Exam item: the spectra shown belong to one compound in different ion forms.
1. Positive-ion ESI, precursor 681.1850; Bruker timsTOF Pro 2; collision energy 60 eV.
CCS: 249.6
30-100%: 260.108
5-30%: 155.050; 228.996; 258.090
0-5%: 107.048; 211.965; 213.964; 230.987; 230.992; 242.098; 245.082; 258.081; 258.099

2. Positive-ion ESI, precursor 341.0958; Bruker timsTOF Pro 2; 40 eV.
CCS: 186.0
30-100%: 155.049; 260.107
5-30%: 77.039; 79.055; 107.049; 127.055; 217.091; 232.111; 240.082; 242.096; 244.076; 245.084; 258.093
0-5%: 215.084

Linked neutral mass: 340.0889 from 681.1850 as [2M+H]+, 340.0885 from 341.0958 as [M+H]+
{"formula": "C18H16N2O3S", "fragments": "from the [2M+H]+ precursor, 260.108 C18H14NO+; 155.050 C11H7O+", "smiles": "Cc1ccc(NC(=O)c2ccc3ccccc3c2)cc1S(N)(=O)=O"}
